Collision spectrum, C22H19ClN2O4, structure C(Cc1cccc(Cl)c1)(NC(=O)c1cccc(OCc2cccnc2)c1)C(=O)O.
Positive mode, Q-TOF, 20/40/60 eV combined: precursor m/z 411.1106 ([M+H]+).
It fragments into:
Mass|abundance
212.0712|100
411.1112|39
92.0500|26
156.0813|18
184.0762|11
230.0818|5
154.0657|4
129.0702|3
167.0733|3
365.1057|3
155.0730|2
183.0686|2
166.0659|2
CCS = 186.0
